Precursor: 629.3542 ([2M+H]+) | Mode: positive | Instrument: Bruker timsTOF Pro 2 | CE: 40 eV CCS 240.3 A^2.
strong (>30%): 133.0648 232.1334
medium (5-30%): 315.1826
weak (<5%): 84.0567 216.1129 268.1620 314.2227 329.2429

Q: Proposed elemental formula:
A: C17H22N4O2
Q: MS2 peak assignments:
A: 315.1826 C17H23N4O2+, 232.1334 C14H18NO2+, 133.0648 C9H9O+
Q: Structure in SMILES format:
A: COC1CC(c2nncn2C)N(Cc2ccc3c(c2)CCO3)C1
